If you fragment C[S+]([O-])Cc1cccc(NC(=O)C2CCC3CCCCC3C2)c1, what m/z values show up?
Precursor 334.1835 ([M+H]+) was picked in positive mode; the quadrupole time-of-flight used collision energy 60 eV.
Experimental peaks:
77.0397 / 41
79.0558 / 54
81.0711 / 91
91.0553 / 100
93.0580 / 32
93.0709 / 78
95.0870 / 84
105.0704 / 16
106.0661 / 81
107.0864 / 27
108.0814 / 66
117.0701 / 7
128.0625 / 7
129.0709 / 11
134.0605 / 13
135.1174 / 34
